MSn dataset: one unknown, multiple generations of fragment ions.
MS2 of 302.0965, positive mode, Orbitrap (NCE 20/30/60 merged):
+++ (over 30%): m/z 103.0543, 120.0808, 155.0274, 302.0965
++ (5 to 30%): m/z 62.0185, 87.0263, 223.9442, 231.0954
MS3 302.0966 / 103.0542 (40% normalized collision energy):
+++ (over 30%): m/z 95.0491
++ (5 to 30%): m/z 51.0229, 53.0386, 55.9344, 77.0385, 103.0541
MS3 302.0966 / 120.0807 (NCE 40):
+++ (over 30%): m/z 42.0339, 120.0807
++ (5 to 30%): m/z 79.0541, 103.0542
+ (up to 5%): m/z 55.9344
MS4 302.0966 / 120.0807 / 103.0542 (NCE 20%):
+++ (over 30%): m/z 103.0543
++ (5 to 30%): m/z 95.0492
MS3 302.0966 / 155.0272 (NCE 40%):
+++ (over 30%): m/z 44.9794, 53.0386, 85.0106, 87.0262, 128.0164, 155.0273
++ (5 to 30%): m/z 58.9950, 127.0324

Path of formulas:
C15H16N3O2S+, minus C7H9N3O2S gives C8H7+
C15H16N3O2S+, minus C7H6N2O2S gives C8H10N+, minus H3N gives C8H7+
C15H16N3O2S+, minus C9H9NO gives C6H7N2OS+
Question: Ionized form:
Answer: [M+H]+
Question: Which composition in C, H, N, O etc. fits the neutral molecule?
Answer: C15H15N3O2S
Question: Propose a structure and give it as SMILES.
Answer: c1cccc(C2(C)NC(=O)N(c3nc(C)c(C)s3)C2=O)c1
